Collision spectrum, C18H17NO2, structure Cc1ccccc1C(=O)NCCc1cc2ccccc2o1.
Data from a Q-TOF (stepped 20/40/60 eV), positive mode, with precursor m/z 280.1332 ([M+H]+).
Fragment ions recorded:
strong (>30%): 119.049 [C8H7O+] 91.054 [C7H7+] 117.070 [C9H9+] 145.065 [C10H9O+] 136.076 [C8H10NO+] 115.055 [C9H7+]
medium (5-30%): 93.070 [C7H9+] 127.055 [C10H7+]
Collision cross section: 164.6
